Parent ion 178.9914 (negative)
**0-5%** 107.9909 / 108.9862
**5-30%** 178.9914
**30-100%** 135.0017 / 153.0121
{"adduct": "[M-H]-", "formula": "C7H4N2O2S", "fragments": "135.0017 C6H3N2S-", "smiles": "c1c(C(=O)O)ccc2nsnc12", "name": "2,1,3-Benzothiadiazole-5-carboxylic acid", "instrument": "Orbitrap ID-X", "collision_energy": "NCE 20%"}
